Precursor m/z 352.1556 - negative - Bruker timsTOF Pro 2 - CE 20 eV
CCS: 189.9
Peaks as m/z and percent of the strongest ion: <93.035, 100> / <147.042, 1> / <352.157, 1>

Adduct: [M-H]-
Formula: C21H23NO4
Smiles: CC(Oc1ccccc1)C(=O)N1CCC(C(=O)O)(c2ccccc2)CC1
Name: 1-(2-phenoxypropanoyl)-4-phenylpiperidine-4-carboxylic acid
